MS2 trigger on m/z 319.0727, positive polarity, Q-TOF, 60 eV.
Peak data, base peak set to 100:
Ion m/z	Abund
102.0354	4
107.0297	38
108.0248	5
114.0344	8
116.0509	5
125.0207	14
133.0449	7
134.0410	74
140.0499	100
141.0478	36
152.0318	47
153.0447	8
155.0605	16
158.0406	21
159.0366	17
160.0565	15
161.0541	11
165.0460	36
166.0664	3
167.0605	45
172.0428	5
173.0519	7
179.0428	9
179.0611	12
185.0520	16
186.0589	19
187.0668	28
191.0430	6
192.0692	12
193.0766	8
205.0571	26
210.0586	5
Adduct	[M+H]+
Neutral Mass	318.0650
Precursor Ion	C13H14F3N2O2S+
Fragments	205.0571 C11H7F2N2+, 187.0668 C11H8FN2+, 155.0605 C10H7N2+, 140.0499 C10H6N+, 114.0344 C8H4N+
Formula	C13H13F3N2O2S
Rdbe	7
Groups	aniline nitrogen, nitrile, benzene ring, trifluoromethyl
Smiles	N#Cc1ccc(C(F)(F)F)c(NCC2CCCS2(=O)=O)c1
